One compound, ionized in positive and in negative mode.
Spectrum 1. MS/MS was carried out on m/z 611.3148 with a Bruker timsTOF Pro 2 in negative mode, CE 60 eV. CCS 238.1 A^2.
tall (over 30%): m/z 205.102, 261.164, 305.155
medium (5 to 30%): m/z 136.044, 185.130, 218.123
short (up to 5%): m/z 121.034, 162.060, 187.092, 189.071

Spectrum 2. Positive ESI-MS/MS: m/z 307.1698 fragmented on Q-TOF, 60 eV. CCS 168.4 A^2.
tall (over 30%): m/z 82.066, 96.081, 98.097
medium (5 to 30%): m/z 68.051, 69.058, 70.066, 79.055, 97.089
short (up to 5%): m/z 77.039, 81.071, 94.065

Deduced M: 306.1610 from 611.3148 as [2M-H]-, 306.1625 from 307.1698 as [M+H]+.
{"formula": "C13H26N2O4S", "fragments": "from the [M+H]+ precursor, 98.097 C6H12N+; 97.089 C6H11N+; 96.081 C6H10N+; 82.066 C5H8N+; 68.051 C4H6N+", "smiles": "CCCCS(=O)(=O)N1CCCC(N(C)CC(=O)O)CC1"}
